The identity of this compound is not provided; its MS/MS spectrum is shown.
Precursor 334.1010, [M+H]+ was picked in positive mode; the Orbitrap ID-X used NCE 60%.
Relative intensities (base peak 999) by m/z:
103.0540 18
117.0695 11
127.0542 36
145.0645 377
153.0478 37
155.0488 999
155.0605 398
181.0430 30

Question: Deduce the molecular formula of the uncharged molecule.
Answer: C19H15N3OS
Question: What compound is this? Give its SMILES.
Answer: c12sc(NC(=O)c3ccc4ccccc4c3)nc1nc(C)cc2C
